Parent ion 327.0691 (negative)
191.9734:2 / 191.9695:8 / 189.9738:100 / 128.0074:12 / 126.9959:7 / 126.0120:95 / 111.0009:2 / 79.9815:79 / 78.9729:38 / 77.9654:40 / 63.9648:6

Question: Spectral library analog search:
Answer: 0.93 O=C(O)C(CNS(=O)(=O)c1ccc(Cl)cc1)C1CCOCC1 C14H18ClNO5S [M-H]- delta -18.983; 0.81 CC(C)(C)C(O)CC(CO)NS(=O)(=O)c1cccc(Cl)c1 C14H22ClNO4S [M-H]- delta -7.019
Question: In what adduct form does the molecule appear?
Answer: [M-H]-
Question: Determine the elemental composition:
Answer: C13H17ClN4O2S
Question: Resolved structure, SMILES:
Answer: Clc1ccc(S(=O)(=O)NC(c2nnc(C)[nH]2)C(C)C)cc1
Question: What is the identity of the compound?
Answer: 4-chloro-N-[2-methyl-1-(5-methyl-4H-1,2,4-triazol-3-yl)propyl]benzene-1-sulfonamide
Question: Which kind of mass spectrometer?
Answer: Bruker timsTOF Pro 2
Question: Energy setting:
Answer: 60 eV
Question: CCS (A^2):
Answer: 173.2
